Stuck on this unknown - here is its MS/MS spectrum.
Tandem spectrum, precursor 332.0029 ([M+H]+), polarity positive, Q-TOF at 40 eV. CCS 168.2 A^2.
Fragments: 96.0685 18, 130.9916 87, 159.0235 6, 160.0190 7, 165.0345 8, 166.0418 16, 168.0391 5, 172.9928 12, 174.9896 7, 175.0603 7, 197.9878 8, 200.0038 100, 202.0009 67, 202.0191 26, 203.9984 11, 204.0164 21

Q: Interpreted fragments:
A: 202.0191 C9H10Cl2N+, 197.9878 C9H6Cl2N+, 166.0418 C9H9ClN+, 130.9916 C3H3N2O2S+
Q: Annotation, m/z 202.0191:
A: C9H10Cl2N+
Q: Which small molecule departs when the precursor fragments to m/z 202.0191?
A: C3H2N2O2S
Q: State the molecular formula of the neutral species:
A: C12H11Cl2N3O2S
Q: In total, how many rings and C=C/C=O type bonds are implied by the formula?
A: 8
Q: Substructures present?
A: sulfonamide; benzene ring; imidazole; aryl chloride
Q: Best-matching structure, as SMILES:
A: O=S(=O)(c1c[nH]cn1)N1CCc2cc(Cl)cc(Cl)c2C1
